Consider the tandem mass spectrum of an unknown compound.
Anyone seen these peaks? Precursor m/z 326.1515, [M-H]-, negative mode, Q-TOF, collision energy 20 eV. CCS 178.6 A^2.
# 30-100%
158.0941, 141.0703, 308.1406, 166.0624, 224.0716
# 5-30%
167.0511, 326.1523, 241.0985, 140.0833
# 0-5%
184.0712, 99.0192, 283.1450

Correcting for [M-H]-, the parent compound comes out at 326.1515 + 1.0073 = 327.1588 Da.
Taking C18H21N3O3 from the 36 candidates at 10 ppm (+1.5 ppm error, RDBE 10).
Which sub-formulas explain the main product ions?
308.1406 C18H18N3O2-, loss of water (H2O)
241.0985 C14H13N2O2-, loss of C4H7NO
224.0716 C14H10NO2-, loss of C4H10N2O
167.0511 C12H7O-, loss of C6H13N3O2
166.0624 C7H8N3O2-, loss of C11H12O
158.0941 C6H12N3O2-, loss of C12H8O
141.0703 C11H9-, loss of C7H11N3O3
Here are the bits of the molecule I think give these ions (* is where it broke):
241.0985 *N(*)C(=O)CNC(=O)Cc1cccc2ccccc12
224.0716 *C(=O)CNC(=O)Cc1cccc2ccccc12
167.0511 *C(=O)Cc1cccc2ccccc12
158.0941 *NCC(=O)N(CC)CC(N)=O
Output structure CCN(CC(N)=O)C(=O)CNC(=O)Cc1cccc2ccccc12, formula C18H21N3O3.
